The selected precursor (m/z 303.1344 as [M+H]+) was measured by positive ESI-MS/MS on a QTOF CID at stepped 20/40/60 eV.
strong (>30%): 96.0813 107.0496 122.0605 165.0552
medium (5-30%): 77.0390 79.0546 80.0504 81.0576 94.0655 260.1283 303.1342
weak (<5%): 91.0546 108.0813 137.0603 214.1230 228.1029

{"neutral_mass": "302.1267", "precursor_ion": "C16H19N2O4+", "fragments": "122.0605 C7H8NO+; 107.0496 C7H7O+; 96.0813 C6H10N+", "diagnostic_ions": "91.0546 = benzyl/tropylium, 77.0390 = phenyl", "formula": "C16H18N2O4", "rdbe": "9", "groups": "carboxylic acid, amide, benzene ring", "smiles": "Cc1ccc(C(=O)NCc2cccc(OCC(=O)O)c2)n1C"}
